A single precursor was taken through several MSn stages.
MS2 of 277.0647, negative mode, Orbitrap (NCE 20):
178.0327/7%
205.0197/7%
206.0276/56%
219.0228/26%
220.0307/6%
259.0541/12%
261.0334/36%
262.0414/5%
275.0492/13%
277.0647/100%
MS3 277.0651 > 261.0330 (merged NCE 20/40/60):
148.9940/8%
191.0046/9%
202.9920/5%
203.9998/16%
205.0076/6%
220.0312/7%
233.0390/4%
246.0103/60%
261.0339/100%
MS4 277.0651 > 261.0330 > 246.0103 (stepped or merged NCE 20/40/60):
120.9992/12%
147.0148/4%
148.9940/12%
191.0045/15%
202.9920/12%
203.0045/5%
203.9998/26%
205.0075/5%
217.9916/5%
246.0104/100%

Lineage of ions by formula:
C13H13N2O3S- -(CH4)-> C12H9N2O3S- -(CH3)-> C11H6N2O3S-
- What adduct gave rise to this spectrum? [M-H]-
- State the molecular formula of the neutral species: C13H14N2O3S
- Any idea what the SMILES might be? CC1(O)CN(C(=O)c2ccc3c(c2)NC(=O)CS3)C1
